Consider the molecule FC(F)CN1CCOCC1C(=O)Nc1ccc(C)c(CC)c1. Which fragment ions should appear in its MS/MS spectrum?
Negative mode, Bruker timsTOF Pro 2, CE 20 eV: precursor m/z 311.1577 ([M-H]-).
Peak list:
227.119  5 C14H15N2O-, 227.156  11 C15H19N2-, 241.135  9 C15H17N2O-, 271.146  9 C16H19N2O2-, 291.152  100 C16H20FN2O2-, 311.159  8 C16H21F2N2O2-
CCS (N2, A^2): 177.7
